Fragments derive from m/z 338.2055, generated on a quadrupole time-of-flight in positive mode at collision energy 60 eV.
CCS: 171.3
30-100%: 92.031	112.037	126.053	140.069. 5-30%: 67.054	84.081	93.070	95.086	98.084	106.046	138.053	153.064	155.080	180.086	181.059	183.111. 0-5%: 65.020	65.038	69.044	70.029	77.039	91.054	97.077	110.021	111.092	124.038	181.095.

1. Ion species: [M+H]+
2. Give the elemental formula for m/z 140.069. C5H9F3N+
3. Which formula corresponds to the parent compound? C15H26F3N3O2
4. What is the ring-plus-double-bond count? 3
5. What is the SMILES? O=C(NC1CCCC1CCO)N1CCCN(CC(F)(F)F)CC1
